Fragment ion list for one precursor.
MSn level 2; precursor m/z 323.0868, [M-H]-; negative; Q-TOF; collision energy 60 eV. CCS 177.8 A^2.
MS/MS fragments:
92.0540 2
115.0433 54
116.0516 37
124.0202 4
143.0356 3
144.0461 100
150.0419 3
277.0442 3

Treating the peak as [M-H]- leaves a neutral of 323.0868 + 1.0073 = 324.0941 Da.
Elemental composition C18H16N2O2S (+2.6 ppm, RDBE 12), picked from 74 formulas within 10 ppm.
Assigned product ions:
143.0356 C9H5NO-, loss of C9H10NOS
115.0433 C8H5N-, loss of C10H10NO2S
Confirmed: O=C(c1cc2ccccc2[nH]c1=O)N1CCCC1c1ccsc1 (C18H16N2O2S).
